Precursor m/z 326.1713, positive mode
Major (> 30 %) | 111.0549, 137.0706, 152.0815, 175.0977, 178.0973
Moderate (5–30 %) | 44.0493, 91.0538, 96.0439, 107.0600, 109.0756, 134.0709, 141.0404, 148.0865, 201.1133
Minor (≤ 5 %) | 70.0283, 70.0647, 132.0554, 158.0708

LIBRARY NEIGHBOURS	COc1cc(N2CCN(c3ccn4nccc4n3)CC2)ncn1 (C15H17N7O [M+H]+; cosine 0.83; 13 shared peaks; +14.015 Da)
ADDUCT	[M+H]+
CANDIDATE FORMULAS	C21H21F2N (-0.6 ppm), C16H19N7O (-3.3 ppm), C9H24N7O4P (+4.0 ppm); 17 CHNOPSFCl formulas within 5 ppm
FORMULA	C16H19N7O
PRECURSOR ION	C16H20N7O+
FRAGMENTS	178.0973 C9H12N3O+, 175.0977 C9H11N4+, 152.0815 C7H10N3O+, 137.0706 C7H9N2O+, 111.0549 C5H7N2O+
SMILES	COc1cc(N2CCN(c3ncnc4cc(C)[nH]c34)CC2)ncn1
INSTRUMENT	Orbitrap ID-X
COLLISION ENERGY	60% (normalized)
